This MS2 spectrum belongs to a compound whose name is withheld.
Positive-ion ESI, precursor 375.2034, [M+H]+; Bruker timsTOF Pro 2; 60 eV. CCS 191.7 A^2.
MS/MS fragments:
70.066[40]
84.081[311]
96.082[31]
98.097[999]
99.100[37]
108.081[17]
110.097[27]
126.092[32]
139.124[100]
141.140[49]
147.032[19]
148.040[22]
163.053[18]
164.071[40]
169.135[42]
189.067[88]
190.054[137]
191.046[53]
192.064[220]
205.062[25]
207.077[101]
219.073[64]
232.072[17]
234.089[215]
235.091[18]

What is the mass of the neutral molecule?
374.1954
Molecular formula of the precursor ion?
C19H27N4O4+
List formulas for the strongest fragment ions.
234.089 C11H12N3O3+, 207.077 C10H11N2O3+, 191.046 C9H7N2O3+, 189.067 C10H9N2O2+, 141.140 C8H17N2+, 139.124 C8H15N2+, 98.097 C6H12N+, 84.081 C5H10N+
What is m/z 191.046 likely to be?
C9H7N2O3+
Neutral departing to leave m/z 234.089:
C8H15NO
Top-ranked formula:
C19H26N4O4
How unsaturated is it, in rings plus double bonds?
9
Substructures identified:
lactam; methoxy; tertiary amine; benzene ring; pyrimidine
Tentative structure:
COc1cc2nc(CN(C)C3CCCCN(C)C3=O)[nH]c(=O)c2cc1OC
